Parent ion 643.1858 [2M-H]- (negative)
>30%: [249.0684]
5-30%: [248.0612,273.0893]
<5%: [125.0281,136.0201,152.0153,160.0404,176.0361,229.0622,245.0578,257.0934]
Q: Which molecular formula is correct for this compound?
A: C15H15FN2O5
Q: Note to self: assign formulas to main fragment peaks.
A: 249.0684 C12H10FN2O3-, 152.0153 C7H3FNO2-
Q: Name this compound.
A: 2-[4-(2,4-dimethyl-1,3-oxazole-5-amido)-2-fluorophenoxy]propanoic acid
Q: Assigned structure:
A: Cc1nc(C)c(C(=O)Nc2ccc(OC(C)C(=O)O)c(F)c2)o1
Q: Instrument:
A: Bruker timsTOF Pro 2
Q: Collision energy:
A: 60 eV
Q: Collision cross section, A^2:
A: 236.1
